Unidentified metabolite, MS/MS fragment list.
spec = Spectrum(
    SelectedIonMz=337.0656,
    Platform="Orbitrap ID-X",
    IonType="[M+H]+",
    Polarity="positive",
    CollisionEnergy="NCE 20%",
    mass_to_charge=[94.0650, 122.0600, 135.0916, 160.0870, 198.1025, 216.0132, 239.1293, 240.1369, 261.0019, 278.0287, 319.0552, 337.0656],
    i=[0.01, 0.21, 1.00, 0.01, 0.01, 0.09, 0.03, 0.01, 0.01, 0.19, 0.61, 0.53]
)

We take [M+H]+, so the intact neutral weighs 337.0656 - 1.0073 = 336.0583 Da.
Allowing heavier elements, C14H17BrN4O fits at -0.7 ppm (RDBE 8).
Fragment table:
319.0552 C14H16BrN4+, loss of water (H2O)
239.1293 C14H15N4+, loss of BrH3O
216.0132 C7H11BrN3+, loss of C7H7NO
135.0916 C8H11N2+, loss of C6H7BrN2O
122.0600 C7H8NO+, loss of C7H10BrN3
Which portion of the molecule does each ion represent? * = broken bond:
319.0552 *C(CN(C)c1nc(C)nc(C)c1Br)c1cccnc1
239.1293 *c1c(C)nc(C)nc1N(C)CC(*)c1cccnc1
216.0132 *N(C)c1nc(C)nc(C)c1Br
135.0916 *C(CN(*)C)c1cccnc1
Match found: C14H17BrN4O / Cc1nc(C)c(Br)c(N(C)CC(O)c2cccnc2)n1
